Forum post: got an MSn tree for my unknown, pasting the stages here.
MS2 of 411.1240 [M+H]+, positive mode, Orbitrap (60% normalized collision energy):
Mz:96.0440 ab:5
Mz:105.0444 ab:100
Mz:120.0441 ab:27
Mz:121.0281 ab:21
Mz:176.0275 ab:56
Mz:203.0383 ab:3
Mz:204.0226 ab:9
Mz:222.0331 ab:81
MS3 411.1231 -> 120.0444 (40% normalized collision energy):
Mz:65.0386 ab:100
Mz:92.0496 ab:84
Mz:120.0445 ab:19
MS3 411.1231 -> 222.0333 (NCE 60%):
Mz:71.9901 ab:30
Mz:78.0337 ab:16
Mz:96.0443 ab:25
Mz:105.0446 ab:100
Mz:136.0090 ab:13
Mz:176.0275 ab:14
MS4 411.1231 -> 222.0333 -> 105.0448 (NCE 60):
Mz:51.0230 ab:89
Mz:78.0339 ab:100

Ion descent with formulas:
C19H19N6O3S+ -(C12H13N5O2S)-> C7H6NO+
Predicted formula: C19H18N6O3S. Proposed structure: NC(=O)CCNC(=O)c1ccc(NC(=O)c2csc(Nc3ccccn3)n2)cc1.
